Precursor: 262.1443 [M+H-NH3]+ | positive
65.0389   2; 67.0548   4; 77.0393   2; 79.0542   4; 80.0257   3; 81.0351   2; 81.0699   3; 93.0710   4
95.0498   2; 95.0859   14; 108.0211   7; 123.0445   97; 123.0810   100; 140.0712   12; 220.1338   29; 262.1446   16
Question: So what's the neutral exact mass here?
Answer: 278.1630
Question: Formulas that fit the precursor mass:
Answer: C15H22N2O3 (+1.9 ppm), C12H23FN2O4 (-2.2 ppm), C13H27O4P (-4.0 ppm), C14H27ClO3 (-4.7 ppm); 12 CHNOPSFCl formulas within 10 ppm
Question: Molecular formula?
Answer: C15H22N2O3
Question: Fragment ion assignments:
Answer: 220.1338 C13H18NO2+, 140.0712 C7H10NO2+, 123.0810 C8H11O+, 123.0445 C7H7O2+, 95.0859 C7H11+
Question: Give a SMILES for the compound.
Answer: C(C(N)=O)C1(NC(=O)c2ccoc2CC)CCCCC1
Question: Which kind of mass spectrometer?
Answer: Bruker timsTOF Pro 2
Question: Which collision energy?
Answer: 20/40/60 eV combined
Question: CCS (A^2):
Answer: 164.8
